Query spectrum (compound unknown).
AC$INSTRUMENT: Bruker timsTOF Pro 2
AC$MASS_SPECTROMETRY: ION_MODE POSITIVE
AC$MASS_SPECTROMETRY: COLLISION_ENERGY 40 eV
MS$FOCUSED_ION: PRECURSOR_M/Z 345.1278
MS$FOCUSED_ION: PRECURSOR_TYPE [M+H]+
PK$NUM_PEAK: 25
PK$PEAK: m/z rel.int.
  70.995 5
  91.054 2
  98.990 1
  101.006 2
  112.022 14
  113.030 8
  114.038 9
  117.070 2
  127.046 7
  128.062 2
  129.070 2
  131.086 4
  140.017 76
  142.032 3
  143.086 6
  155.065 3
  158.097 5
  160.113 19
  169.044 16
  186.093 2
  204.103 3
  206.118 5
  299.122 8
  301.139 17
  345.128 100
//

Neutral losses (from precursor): CO2 (carbon dioxide) to 301.139. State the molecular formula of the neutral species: C18H20N2O3S. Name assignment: 1-(2,4-dimethyl-1,3-thiazole-5-carbonyl)-4-phenylpiperidine-4-carboxylic acid. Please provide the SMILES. Cc1nc(C)c(C(=O)N2CCC(C(=O)O)(c3ccccc3)CC2)s1.
